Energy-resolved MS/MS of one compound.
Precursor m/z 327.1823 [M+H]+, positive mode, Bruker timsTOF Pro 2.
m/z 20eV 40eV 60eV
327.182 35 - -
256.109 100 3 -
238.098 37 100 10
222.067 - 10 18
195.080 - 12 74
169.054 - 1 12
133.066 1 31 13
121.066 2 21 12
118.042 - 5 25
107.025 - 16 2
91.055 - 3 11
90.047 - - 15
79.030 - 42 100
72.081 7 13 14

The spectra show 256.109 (C14H14N3O2+) as the strongest signal at low energy, with 79.030 (C4H3N2+) taking its place at high energy.
1. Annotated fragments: 256.109 C14H14N3O2+, 238.098 C14H12N3O+, 222.067 C13H8N3O+, 133.066 C9H9O+, 121.066 C8H9O+, 118.042 C6H4N3+, 107.025 C5H3N2O+, 91.055 C7H7+
2. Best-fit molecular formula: C18H22N4O2
3. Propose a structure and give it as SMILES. COc1cccc(C(CNC(=O)c2cnccn2)N2CCCC2)c1
